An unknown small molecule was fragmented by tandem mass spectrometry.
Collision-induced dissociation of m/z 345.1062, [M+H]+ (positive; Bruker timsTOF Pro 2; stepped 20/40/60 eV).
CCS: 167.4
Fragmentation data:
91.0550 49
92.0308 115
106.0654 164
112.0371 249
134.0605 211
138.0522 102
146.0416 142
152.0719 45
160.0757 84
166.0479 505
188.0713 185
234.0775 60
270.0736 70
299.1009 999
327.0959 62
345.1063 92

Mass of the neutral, [M+H]+ basis: 345.1062 - 1.0073 = 344.0989 Da
92 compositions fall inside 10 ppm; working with C15H15F3N2O4 (+1.5 ppm; RDBE 8).
The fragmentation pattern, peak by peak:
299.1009 C14H14F3N2O2+, loss of formic acid (or H2O + CO) (CH2O2)
166.0479 C6H7F3NO+, loss of C9H9NO3
160.0757 C10H10NO+, loss of C5H6F3NO3
146.0416 C6H6F2NO+, loss of C9H10FNO3
138.0522 C5H7F3N+, loss of C10H9NO4
134.0605 C8H8NO+, loss of C7H8F3NO3
112.0371 C3H5F3N+, loss of C12H11NO4
106.0654 C7H8N+, loss of C8H8F3NO4
92.0308 C3H4F2N+, loss of C12H12FNO4
Portions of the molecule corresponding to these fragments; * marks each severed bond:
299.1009 *Cc1cccc(NC(=O)C2CC(=O)N(CC(F)(F)F)C2)c1
166.0479 *C1CC(=O)N(CC(F)(F)F)C1
112.0371 *CN(*)CC(F)(F)F
106.0654 *Cc1cccc(N*)c1
The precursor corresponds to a C15H15F3N2O4 species with structure O=C(O)Cc1cccc(NC(=O)C2CC(=O)N(CC(F)(F)F)C2)c1.
